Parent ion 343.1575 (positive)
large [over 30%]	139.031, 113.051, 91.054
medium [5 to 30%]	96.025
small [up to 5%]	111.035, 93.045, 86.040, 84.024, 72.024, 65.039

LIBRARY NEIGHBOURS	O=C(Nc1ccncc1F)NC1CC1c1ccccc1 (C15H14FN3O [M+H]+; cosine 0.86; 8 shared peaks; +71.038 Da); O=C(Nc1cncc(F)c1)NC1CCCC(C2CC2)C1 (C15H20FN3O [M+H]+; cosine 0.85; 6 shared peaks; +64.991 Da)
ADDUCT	[M+H]+
FORMULA	C18H19FN4O2
FRAGMENTS	139.031 C6H4FN2O+; 113.051 C5H6FN2+; 91.054 C7H7+
SMILES	O=C(NCC1CC(=O)N(Cc2ccccc2)C1)Nc1ccncc1F
INSTRUMENT	Bruker timsTOF Pro 2
COLLISION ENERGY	60 eV
CCS	176.0
